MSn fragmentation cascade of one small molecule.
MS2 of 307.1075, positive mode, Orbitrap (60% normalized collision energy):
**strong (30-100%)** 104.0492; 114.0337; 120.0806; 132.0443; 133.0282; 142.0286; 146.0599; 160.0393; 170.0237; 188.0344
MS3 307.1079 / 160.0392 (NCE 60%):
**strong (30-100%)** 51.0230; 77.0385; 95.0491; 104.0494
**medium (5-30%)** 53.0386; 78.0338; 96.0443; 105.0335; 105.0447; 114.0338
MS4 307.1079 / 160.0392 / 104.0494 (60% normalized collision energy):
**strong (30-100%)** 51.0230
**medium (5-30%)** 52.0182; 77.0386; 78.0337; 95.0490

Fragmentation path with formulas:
C18H15N2O3+, minus C9H9NO gives C9H6NO2+, minus C2O2 gives C7H6N+
ADDUCT: [M+H]+
FORMULA: C18H14N2O3
CLASS: Phenylpropanoids and polyketides > Cinnamic acids and derivatives > Hydroxycinnamic acids and derivatives
SMILES: O=C(C(C#N)=Cc1ccc(O)c(O)c1)N1CCc2ccccc21
NAME: Tyrphostin AG 528
